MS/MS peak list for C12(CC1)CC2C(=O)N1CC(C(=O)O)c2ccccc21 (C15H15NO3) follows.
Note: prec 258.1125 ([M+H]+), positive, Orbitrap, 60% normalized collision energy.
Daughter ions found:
170.096,17 = C12H12N+|156.080,38 = C11H10N+|155.073,17 = C11H9N+|154.065,17 = C11H8N+|130.065,16 = C9H8N+|118.065,55 = C8H8N+|116.049,19 = C8H6N+|95.049,21 = C6H7O+|91.054,25 = C7H7+|67.054,100 = C5H7+|67.017,37 = C4H3O+|65.038,26 = C5H5+
